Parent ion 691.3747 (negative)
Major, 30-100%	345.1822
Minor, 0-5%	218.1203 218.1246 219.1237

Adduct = [2M-H]-
Neutral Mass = 346.1893
Formula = C19H26N2O4
Smiles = CN(CC(=O)O)CC1CN(C(=O)C2(c3ccccc3)CCC2)CCO1
Name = 2-[methyl({[4-(1-phenylcyclobutanecarbonyl)morpholin-2-yl]methyl})amino]acetic acid
Instrument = Bruker timsTOF Pro 2
Collision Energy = 40 eV
Ccs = 257.4
